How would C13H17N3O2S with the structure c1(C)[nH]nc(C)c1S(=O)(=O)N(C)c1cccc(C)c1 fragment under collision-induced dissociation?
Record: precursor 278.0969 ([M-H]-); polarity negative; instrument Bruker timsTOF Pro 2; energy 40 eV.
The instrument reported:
strong (>30%): 94.054
medium (5-30%): 110.049 158.016
CCS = 160.6
